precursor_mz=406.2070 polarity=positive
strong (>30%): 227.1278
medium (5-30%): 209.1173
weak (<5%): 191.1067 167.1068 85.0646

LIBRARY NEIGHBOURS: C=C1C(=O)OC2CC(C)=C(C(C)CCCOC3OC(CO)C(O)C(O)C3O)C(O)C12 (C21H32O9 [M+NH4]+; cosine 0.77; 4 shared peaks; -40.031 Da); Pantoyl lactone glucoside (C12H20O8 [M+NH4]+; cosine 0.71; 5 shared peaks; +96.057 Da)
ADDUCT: [M+NH4]+
CANDIDATE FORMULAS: C18H28O9 (-0.4 ppm), C14H33ClN4O2S2 (-0.4 ppm), C14H24F4N4O4 (-0.5 ppm), C15H29FO10 (-3.4 ppm), C19H24N4O5 (-3.9 ppm); 49 CHNOPSFCl formulas within 5 ppm
FORMULA: C18H28O9
NP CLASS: Fatty acids / Fatty acyl glycosides
SMILES: O=C(O)CC1CCC(=O)C1CC=CCCOC1OC(CO)C(O)C(O)C1O
REPORTED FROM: Solanum tuberosum, Origanum vulgare, Origanum dictamnus and others
INSTRUMENT: Orbitrap ID-X
COLLISION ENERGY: NCE 15%
